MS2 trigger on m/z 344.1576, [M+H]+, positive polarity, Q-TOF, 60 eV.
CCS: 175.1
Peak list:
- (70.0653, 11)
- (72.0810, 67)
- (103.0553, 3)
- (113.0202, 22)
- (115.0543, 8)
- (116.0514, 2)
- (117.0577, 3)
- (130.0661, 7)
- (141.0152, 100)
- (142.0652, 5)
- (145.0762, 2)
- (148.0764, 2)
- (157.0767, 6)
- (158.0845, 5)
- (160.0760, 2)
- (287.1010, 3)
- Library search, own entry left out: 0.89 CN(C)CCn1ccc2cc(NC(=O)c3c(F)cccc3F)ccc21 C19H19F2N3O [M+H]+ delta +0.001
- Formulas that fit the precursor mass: C19H19F2N3O (+2.1 ppm), C12H30N3O2PS2 (-4.0 ppm), C12H25NO10 (+7.2 ppm); 49 CHNOPSFCl formulas within 10 ppm
- Neutral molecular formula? C19H19F2N3O
- Interpreted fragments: 142.0652 C10H8N+; 141.0152 C7H3F2O+; 115.0543 C9H7+; 113.0202 C6H3F2+; 72.0810 C4H10N+; 70.0653 C4H8N+
- Anyone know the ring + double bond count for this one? 11
- What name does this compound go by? N-{1-[2-(dimethylamino)ethyl]-1H-indol-6-yl}-2,6-difluorobenzamide
- Canonical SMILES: CN(C)CCn1ccc2ccc(NC(=O)c3c(F)cccc3F)cc21
